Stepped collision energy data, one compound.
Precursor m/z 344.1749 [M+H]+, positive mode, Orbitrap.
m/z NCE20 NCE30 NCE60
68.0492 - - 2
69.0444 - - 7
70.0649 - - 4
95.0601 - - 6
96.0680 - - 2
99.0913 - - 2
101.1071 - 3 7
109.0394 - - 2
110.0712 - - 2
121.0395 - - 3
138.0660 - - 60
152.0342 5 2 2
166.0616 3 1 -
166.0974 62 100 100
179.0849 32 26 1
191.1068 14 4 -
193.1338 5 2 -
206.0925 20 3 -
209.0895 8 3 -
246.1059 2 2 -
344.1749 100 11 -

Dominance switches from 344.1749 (C14H26N5O3S+) to 166.0974 (C8H12N3O+) across the collision energy range.
Fragments: 179.0849 C6H15N2O2S+; 166.0974 C8H12N3O+; 138.0660 C6H8N3O+
Formula: C14H25N5O3S
Smiles: c1(C)c(NC(=O)N2CCCN(S(C)(=O)=O)CC2)c(C)nn1CC
